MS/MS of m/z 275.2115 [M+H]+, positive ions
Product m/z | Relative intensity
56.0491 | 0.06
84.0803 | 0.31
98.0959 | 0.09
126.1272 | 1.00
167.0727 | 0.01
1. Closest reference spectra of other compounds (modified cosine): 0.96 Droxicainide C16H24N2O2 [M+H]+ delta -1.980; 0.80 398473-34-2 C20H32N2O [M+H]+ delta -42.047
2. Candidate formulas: C17H26N2O (-1.1 ppm), C10H23FN8 (+4.6 ppm)
3. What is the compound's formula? C17H26N2O
4. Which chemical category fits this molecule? Organic acids and derivatives > Carboxylic acids and derivatives > Amino acids, peptides, and analogues
5. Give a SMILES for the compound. CCCN1CCCCC1C(=O)Nc1c(C)cccc1C
6. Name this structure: Ropivacaine
7. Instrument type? Orbitrap ID-X
8. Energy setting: 60% (normalized)
